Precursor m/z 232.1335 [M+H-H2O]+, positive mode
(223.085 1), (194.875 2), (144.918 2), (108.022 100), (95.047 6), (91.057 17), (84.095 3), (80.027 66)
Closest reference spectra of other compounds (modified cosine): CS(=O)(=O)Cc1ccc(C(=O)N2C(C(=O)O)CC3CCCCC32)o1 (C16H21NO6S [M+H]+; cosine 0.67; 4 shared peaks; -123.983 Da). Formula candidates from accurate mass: C14H19NO3 (+1.2 ppm), C7H19N7OS (-1.6 ppm), C9H20ClN5O (+4.6 ppm); 8 CHNOPSFCl formulas within 10 ppm. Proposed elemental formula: C14H19NO3. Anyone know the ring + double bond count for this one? 6. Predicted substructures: amide; alcohol; pyrrolidine; furan. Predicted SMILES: CCc1occc1C(=O)N1CCC(O)(C2CC2)C1. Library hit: 3-cyclopropyl-1-(2-ethylfuran-3-carbonyl)pyrrolidin-3-ol. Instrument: Bruker timsTOF Pro 2. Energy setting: 60 eV. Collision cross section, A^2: 156.9.
